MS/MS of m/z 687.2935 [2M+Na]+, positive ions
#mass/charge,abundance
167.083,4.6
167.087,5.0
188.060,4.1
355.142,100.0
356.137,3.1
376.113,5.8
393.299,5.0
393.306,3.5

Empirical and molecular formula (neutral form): C21H20N2O2. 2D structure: Cc1ccc(NC(=O)COC(c2ccccc2)c2ccccc2)nc1. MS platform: Bruker timsTOF Pro 2. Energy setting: stepped 20/40/60 eV. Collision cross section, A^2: 274.9.
